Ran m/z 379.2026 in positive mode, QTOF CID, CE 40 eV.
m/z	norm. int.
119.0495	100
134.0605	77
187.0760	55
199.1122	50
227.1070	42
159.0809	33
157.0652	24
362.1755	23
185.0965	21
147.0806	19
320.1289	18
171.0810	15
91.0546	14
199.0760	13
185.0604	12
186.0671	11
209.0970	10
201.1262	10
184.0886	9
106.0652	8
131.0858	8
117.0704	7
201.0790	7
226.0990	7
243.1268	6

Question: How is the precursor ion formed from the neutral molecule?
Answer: [M+H]+
Question: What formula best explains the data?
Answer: C23H26N2O3
Question: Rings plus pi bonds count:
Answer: 12
Question: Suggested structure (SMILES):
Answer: CC(C)c1ccc2c(c1)C1(CCO2)CC1C(=O)NCc1cccc(C(N)=O)c1
